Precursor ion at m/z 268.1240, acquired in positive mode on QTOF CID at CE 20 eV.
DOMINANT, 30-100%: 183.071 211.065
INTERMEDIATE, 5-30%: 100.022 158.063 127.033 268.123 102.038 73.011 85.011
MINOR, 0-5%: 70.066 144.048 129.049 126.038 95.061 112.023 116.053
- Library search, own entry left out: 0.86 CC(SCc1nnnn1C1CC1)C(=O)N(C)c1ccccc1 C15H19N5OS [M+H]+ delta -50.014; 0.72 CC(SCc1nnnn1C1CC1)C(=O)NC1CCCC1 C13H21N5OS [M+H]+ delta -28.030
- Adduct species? [M+H]+
- Which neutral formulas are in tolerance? C16H14FN3 (-1.7 ppm), C11H17N5OS (+5.0 ppm), C13H15F2N3O (-6.0 ppm), C10H19ClFN3O2 (+6.5 ppm), C8H21N5OS2 (-7.6 ppm); 15 CHNOPSFCl formulas within 10 ppm
- Elemental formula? C11H17N5OS
- Fragment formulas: 211.065 C8H11N4OS+, 183.071 C7H11N4S+, 158.063 C7H12NOS+, 102.038 C4H8NS+, 100.022 C4H6NS+, 85.011 C4H5S+, 73.011 C3H5S+, 70.066 C4H8N+
- What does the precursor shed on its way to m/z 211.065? C3H7N
- Groups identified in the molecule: amide; thioether
- What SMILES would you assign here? n1nnn(C2CC2)c1CSC(C)C(=O)NC1CC1
